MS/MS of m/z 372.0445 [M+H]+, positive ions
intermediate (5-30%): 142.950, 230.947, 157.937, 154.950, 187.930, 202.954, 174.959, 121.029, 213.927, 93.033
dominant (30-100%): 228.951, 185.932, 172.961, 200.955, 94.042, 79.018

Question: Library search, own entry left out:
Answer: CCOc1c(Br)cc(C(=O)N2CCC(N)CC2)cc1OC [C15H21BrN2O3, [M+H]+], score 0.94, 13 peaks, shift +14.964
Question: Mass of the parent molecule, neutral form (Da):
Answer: 371.0368
Question: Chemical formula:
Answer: C15H18BrNO5
Question: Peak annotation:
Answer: 228.951 C8H6BrO3+, 200.955 C7H6BrO2+, 172.961 C6H6BrO+, 154.950 C6H4Br+, 79.018 C5H3O+
Question: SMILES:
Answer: CCOc1c(Br)cc(C(=O)N2CCCC2C(=O)O)cc1OC
Question: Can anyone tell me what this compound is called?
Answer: (2R)-1-(3-bromo-4-ethoxy-5-methoxybenzoyl)pyrrolidine-2-carboxylic acid
Question: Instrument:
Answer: Bruker timsTOF Pro 2
Question: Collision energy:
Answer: 60 eV
Question: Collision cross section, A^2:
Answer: 178.5
